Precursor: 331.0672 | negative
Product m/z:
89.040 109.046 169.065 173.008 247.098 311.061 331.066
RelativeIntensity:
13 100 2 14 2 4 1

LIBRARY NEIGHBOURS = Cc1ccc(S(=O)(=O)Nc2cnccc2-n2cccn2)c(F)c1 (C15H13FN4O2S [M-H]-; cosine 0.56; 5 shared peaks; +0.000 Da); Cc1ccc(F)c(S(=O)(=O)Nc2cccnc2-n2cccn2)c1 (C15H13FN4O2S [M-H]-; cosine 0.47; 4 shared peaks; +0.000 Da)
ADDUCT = [M-H]-
FORMULA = C15H13FN4O2S
FRAGMENTS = 311.061 C15H11N4O2S-; 173.008 C7H6FO2S-; 109.046 C7H6F-; 89.040 C7H5-
NEUTRAL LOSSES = FH (hydrogen fluoride) to 311.061
RDBE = 11
GROUPS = sulfonamide; benzene ring; pyridine; pyrazole; aryl fluoride
SMILES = Cc1cccc(F)c1S(=O)(=O)Nc1cc(-c2ccncc2)n[nH]1
INSTRUMENT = Bruker timsTOF Pro 2
COLLISION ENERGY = 40 eV
CCS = 175.4
